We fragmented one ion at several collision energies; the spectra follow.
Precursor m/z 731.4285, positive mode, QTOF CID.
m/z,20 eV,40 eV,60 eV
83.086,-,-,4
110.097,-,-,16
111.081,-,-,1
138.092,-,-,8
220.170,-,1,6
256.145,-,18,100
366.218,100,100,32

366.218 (C22H28N3O2+) is most intense at low collision energy but is overtaken by 256.145 (C15H18N3O+) at high collision energy.
Adduct: [2M+H]+
Fragments: 366.218 C22H28N3O2+, 256.145 C15H18N3O+, 110.097 C7H12N+
Formula: C22H27N3O2
Smiles: O=C(CC1CCCC1)N1CC2CCCC2(c2nc(-c3ccccc3)no2)C1
